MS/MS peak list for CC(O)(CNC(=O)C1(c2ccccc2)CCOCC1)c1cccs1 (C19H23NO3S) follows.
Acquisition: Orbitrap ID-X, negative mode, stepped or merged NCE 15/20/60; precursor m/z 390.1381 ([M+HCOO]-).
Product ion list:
| peak_mz | INTENSITY | label |
| --- | --- | --- |
| 44.9977 | 0.324 |  |
| 70.0293 | 0.027 | C3H4NO- |
| 82.9955 | 0.164 | C4H3S- |
| 98.0242 | 0.088 | C4H4NO2- |
| 145.0652 | 0.021 | C10H9O- |
| 159.0808 | 0.091 | C11H11O- |
| 161.0964 | 0.029 | C11H13O- |
| 260.1281 | 0.602 | C15H18NO3- |
| 344.1315 | 1.000 | C19H22NO3S- |
